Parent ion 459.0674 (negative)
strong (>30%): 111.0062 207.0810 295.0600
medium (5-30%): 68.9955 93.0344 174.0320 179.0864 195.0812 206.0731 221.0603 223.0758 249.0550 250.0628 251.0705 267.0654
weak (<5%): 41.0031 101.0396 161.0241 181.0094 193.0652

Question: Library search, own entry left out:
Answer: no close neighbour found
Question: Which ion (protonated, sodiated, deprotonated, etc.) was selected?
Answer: [M-H]-
Question: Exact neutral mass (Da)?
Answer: 460.0745
Question: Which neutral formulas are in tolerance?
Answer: C21H14F6O5 (+0.3 ppm), C30H17FS2 (-1.9 ppm), C13H20F3N6O3PS2 (+4.1 ppm); 206 CHNOPSFCl formulas within 5 ppm
Question: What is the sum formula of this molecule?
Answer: C21H14F6O5
Question: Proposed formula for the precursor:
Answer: C21H13F6O5-
Question: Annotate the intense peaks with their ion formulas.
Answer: 174.0320 C10H6O3-, 111.0062 C3H2F3O-, 68.9955 CF3-
Question: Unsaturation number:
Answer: 12
Question: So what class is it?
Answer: Phenylpropanoids and polyketides > Coumarins and derivatives > Hydroxycoumarins
Question: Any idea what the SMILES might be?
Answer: CC(OC(=O)c1ccc(Cc2c(O)c3ccccc3oc2=O)cc1)(C(F)(F)F)C(F)(F)F
Question: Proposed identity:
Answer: Tecarfarin
Question: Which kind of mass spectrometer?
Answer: Orbitrap ID-X
Question: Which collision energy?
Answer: NCE 60%
